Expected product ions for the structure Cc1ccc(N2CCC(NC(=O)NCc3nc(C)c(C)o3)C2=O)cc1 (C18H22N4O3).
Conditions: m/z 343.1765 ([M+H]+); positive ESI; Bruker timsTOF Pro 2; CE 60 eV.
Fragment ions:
strong (>30%): 120.0814 110.0604
medium (5-30%): 91.0544 118.0654 131.0734 146.0971 174.0918 69.0336 117.0575 130.0655 132.0451
weak (<5%): 93.0699 146.0607 173.1081 86.0602 68.0496
CCS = 179.8
